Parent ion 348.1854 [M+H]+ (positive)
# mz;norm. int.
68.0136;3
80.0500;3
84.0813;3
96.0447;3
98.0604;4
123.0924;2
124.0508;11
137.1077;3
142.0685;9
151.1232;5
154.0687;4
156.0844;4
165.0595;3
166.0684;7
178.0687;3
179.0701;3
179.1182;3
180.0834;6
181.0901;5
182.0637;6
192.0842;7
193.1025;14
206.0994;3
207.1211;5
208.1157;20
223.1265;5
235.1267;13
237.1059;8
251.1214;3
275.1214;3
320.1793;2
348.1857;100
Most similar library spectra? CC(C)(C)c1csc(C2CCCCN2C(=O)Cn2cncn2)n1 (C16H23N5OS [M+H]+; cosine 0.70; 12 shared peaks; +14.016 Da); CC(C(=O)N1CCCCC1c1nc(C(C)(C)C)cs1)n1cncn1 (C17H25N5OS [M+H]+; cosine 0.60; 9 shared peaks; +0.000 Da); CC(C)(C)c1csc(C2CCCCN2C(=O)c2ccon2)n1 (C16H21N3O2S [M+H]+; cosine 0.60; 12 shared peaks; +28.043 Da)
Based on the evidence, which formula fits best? C17H25N5OS
Composition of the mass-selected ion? C17H26N5OS+
Major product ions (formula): 237.1059 C12H17N2OS+, 235.1267 C13H19N2S+, 208.1157 C12H18NS+, 192.0842 C11H14NS+, 180.0834 C10H14NS+, 166.0684 C9H12NS+, 142.0685 C7H12NS+, 124.0508 C5H6N3O+
Deduced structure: CCn1cc(C(=O)N2CCCCC2c2nc(C(C)(C)C)cs2)nn1
Instrument: Bruker timsTOF Pro 2
CE: stepped 20/40/60 eV
Collision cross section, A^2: 183.4
